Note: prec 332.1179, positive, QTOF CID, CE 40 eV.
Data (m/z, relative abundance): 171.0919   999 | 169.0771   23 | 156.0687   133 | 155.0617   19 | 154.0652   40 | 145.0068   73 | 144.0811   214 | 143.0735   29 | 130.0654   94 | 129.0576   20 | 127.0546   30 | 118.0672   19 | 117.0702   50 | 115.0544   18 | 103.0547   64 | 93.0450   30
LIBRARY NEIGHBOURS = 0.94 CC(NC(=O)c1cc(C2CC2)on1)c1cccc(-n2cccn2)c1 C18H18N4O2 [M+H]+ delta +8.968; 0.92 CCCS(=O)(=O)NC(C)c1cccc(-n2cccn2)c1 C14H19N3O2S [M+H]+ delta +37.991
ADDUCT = [M+H]+
NEUTRAL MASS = 331.1103
CANDIDATE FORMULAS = C15H17N5O2S (+1.0 ppm), C10H21NO11 (-2.5 ppm), C16H18N3O3P (+6.2 ppm), C11H19F2NO8 (+8.3 ppm), C19H19ClFNO (-10.0 ppm); 57 CHNOPSFCl formulas within 10 ppm
FORMULA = C15H17N5O2S
NAME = 1-methyl-N-{1-[3-(1H-pyrazol-1-yl)phenyl]ethyl}-1H-pyrazole-4-sulfonamide
SMILES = CC(NS(=O)(=O)c1cnn(C)c1)c1cccc(-n2cccn2)c1
